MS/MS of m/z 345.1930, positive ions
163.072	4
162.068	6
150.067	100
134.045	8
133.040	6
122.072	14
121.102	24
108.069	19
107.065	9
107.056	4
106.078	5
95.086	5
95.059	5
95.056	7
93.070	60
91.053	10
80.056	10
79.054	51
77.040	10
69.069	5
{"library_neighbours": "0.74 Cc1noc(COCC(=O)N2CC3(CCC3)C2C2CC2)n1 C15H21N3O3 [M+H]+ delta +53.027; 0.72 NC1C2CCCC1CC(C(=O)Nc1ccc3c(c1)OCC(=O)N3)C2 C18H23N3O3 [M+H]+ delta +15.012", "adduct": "[M+H]+", "candidate_formulas": "C18H24N4O3 (+2.6 ppm), C14H29FO8 (+3.1 ppm), C11H29N4O6P (+9.4 ppm); 42 CHNOPSFCl formulas within 10 ppm", "formula": "C18H24N4O3", "fragments": "150.067 C7H8N3O+, 93.070 C7H9+, 79.054 C6H7+", "groups": "amide, benzene ring, imidazole", "smiles": "O=C(CCC1CCCCC1)NCC(=O)Nc1ccc2[nH]c(=O)[nH]c2c1", "instrument": "Bruker timsTOF Pro 2", "collision_energy": "60 eV", "ccs": "197.7"}
